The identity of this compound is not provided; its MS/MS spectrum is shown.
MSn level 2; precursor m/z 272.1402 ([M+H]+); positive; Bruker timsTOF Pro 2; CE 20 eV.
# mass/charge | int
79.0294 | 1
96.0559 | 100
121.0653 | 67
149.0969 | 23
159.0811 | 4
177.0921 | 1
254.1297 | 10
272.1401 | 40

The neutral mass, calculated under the [M+H]+ assumption, is 272.1402 - 1.0073 = 271.1329 Da.
10 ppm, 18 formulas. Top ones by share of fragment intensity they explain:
C12H18FN3O3 -1.1 ppm, 100%
C13H22NO3P -3.0 ppm, 98%
C15H17N3O2 +3.1 ppm, 100%
C8H14FN9O +8.8 ppm, 99%
Rather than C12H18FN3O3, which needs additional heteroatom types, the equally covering C15H17N3O2 is selected (+3.1 ppm, RDBE 9).
Formulas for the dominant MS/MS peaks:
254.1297 C15H16N3O+, loss of water (H2O)
159.0811 C11H11O+, loss of C4H7N3O
149.0969 C10H13O+, loss of C5H5N3O
121.0653 C8H9O+, loss of C7H9N3O; methoxybenzyl
96.0559 C4H6N3+, loss of C11H12O2
Confirmed: COc1ccc(CC(C)C(=O)Nc2cnccn2)cc1 (C15H17N3O2).
